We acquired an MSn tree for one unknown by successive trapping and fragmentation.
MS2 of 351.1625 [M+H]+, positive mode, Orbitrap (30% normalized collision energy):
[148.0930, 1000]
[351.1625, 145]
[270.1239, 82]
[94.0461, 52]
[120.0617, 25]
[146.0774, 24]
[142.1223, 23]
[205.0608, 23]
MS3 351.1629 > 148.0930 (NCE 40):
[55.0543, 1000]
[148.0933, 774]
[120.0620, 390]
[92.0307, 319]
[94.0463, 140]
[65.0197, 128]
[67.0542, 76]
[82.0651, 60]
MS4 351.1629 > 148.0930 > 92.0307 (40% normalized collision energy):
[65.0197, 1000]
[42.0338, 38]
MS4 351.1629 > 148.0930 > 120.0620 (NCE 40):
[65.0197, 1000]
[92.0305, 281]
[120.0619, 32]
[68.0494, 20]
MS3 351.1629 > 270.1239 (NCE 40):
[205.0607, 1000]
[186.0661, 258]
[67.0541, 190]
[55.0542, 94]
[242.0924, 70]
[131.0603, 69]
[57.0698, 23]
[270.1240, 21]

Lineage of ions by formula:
C17H21F2N4O2+ -(C10H9N3O2)-> C7H12F2N+ -(C4H8)-> C3H4F2N+
C17H21F2N4O2+ -(C10H9N3O2)-> C7H12F2N+ -(C2H4)-> C5H8F2N+
C17H21F2N4O2+ -(C2H5F2N)-> C15H16N3O2+
1. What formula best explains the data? C17H20F2N4O2
2. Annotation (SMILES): Cc1cc(-c2nc(C(=O)NC3CCN(CC(F)F)CC3)co2)ccn1
3. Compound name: N-[1-(2,2-difluoroethyl)piperidin-4-yl]-2-(2-methylpyridin-4-yl)-1,3-oxazole-4-carboxamide
